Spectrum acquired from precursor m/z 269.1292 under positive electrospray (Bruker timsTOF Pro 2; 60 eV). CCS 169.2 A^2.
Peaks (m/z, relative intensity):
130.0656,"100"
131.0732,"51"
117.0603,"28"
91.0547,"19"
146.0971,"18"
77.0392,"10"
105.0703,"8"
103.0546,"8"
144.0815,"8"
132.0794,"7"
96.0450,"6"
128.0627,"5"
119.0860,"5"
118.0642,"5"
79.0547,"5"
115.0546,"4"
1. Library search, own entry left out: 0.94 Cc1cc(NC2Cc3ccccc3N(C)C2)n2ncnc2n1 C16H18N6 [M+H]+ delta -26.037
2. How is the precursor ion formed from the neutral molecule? [M+H]+
3. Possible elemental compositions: C11H19F3N2S (-0.7 ppm), C16H16N2O2 (+2.8 ppm), C14H21O3P (-3.4 ppm), C11H22FO4P (-7.6 ppm), C9H13FN8O (+8.5 ppm); 19 CHNOPSFCl formulas within 10 ppm
4. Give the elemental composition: C16H16N2O2
5. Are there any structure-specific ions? 91.0547 = benzyl/tropylium; 77.0392 = phenyl
6. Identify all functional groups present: amide; benzene ring; pyridine
7. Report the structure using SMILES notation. Cc1ccc2c(c1)CCN2C(=O)COc1cccnc1
